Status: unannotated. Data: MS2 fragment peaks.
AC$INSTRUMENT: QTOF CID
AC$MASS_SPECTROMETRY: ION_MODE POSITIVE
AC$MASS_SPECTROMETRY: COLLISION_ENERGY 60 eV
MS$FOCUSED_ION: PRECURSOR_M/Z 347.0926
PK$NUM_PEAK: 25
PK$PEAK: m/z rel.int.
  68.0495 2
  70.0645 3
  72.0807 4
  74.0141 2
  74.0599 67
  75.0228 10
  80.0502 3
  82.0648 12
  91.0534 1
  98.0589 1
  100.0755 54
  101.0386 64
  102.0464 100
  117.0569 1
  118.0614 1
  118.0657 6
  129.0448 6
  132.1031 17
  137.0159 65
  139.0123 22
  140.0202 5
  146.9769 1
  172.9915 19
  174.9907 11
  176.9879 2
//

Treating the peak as [M+H]+ leaves a neutral of 347.0926 - 1.0073 = 346.0853 Da.
108 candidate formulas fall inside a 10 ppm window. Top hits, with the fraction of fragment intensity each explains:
C15H20Cl2N2O3 +0.7 ppm, 99%
C14H20ClN2O4P +1.2 ppm, 99%
C14H14N6O3S +1.5 ppm, 100%
C13H16ClFN4O4 +2.6 ppm, 100%
C12H16FN4O5P +3.1 ppm, 99%
Both C15H20Cl2N2O3 and C14H14N6O3S account for the product ions equally. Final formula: C15H20Cl2N2O3 (+0.7 ppm, RDBE 6).
Candidate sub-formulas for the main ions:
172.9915 C8H7Cl2+, loss of C7H14N2O3
137.0159 C8H6Cl+, loss of C7H15ClN2O3
132.1031 C6H14NO2+, loss of C9H7Cl2NO
102.0464 C8H6+, loss of C7H15Cl2N2O3
101.0386 C8H5+, loss of C7H16Cl2N2O3
100.0755 C5H10NO+, loss of C10H11Cl2NO2; methylene-morpholinium
82.0648 C5H8N+, loss of C10H13Cl2NO3
75.0228 C6H3+, loss of C9H18Cl2N2O3
74.0599 C3H8NO+, loss of C12H13Cl2NO2
Which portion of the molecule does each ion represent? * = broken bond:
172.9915 *C(C)c1cccc(Cl)c1Cl
132.1031 *N1CCOC(COC)C1
100.0755 *CC1CN(*)CCO1
74.0599 *C(=O)NC(*)C
Compound: COCC1CN(C(=O)NC(C)c2cccc(Cl)c2Cl)CCO1; Formula: C15H20Cl2N2O3
